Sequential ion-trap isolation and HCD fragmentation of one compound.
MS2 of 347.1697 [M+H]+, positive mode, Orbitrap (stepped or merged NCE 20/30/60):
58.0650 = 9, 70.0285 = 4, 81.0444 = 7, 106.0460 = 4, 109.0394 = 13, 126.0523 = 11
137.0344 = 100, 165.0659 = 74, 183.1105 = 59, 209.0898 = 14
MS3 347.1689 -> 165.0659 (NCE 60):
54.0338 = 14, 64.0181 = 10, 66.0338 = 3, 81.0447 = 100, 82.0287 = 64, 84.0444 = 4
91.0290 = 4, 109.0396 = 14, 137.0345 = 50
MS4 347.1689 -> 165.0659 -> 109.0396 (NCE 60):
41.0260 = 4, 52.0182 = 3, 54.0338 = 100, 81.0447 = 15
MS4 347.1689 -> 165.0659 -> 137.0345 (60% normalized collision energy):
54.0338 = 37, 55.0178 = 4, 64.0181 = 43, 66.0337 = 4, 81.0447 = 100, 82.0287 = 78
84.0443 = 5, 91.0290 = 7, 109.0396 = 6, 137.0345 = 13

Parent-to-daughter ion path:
C15H22F3N4O2+ -(C7H13F3N2)-> C8H9N2O2+ -(C3H4O)-> C5H5N2O+
C15H22F3N4O2+ -(C7H13F3N2)-> C8H9N2O2+ -(C2H4)-> C6H5N2O2+
FORMULA: C15H21F3N4O2
SMILES: C1CN(CC(F)(F)F)C(C)CN1C(=O)Nc1cccnc1OCC
